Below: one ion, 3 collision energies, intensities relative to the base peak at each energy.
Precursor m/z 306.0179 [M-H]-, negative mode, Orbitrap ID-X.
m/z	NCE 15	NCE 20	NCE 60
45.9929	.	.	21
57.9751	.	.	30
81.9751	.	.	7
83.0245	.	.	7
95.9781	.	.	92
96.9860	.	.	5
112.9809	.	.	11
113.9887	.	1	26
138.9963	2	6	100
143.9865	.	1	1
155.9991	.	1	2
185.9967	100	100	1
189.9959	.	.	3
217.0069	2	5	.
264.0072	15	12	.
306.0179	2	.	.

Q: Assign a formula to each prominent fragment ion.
264.0072 C10H6N3O4S-; 113.9887 C3H2N2OS-; 112.9809 C3HN2OS-; 95.9781 C3N2S-; 45.9929 NO2-
Q: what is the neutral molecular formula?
C12H9N3O5S
Which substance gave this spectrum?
Nitazoxanide
Structure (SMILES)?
c1nc(NC(=O)c2ccccc2OC(C)=O)sc1[N+](=O)[O-]
